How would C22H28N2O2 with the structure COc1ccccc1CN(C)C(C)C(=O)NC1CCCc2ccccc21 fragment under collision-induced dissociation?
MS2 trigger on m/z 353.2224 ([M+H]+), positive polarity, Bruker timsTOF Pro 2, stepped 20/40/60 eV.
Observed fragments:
- large (over 30%): 121.065 [C8H9O+] 91.055 [C7H7+] 353.223 [C22H29N2O2+]
- medium (5 to 30%): 93.070 [C7H9+] 178.123 [C11H16NO+] 131.086 [C10H11+]
- small (up to 5%): 223.144 [C12H19N2O2+] 65.039 [C5H5+]
Ion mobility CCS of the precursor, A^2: 190.0
